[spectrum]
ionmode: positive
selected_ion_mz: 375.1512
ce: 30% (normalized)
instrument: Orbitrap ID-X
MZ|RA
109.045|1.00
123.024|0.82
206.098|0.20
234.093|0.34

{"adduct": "[M+H]+", "candidate_formulas": "C18H22F4N2S (-0.2 ppm), C20H20F2N2O3 (-0.7 ppm), C14H30O7S2 (+1.7 ppm); 51 CHNOPSFCl formulas within 5 ppm", "formula": "C20H20F2N2O3", "fragments": "234.093 C13H13FNO2+; 206.098 C12H13FNO+; 123.024 C7H4FO+; 109.045 C7H6F+", "smiles": "O=C(NOCc1ccc(F)cc1)C1CCCN(C(=O)c2ccc(F)cc2)C1"}
